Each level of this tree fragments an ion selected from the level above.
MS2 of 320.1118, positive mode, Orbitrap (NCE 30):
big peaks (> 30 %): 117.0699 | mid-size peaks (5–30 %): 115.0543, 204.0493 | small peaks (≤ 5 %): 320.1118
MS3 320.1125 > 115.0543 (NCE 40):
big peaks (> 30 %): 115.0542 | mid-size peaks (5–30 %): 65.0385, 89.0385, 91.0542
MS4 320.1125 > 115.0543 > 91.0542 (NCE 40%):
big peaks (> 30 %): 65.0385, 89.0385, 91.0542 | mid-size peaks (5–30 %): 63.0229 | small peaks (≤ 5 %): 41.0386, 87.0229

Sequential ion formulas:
C15H13F3N5+ -(C6H6F3N5)-> C9H7+ -(C2)-> C7H7+
1. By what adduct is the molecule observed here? [M+H]+
2. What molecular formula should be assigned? C15H12F3N5
3. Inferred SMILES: FC(F)(F)c1cc(NCC2Cc3ccccc32)n2ncnc2n1
